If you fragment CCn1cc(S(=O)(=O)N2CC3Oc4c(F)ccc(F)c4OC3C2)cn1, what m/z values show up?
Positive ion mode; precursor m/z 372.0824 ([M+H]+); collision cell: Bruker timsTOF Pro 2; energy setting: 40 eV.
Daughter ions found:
over 30% at m/z 159.0229.
5 to 30% at m/z 96.0686 [C5H8N2+] / 111.0561 / 130.9919 / 161.0386 / 183.0263 / 214.0682 / 228.0814.
up to 5% at m/z 68.0498 [C4H6N+] / 95.0612 / 113.0709 / 184.0572 [C9H8F2NO+].
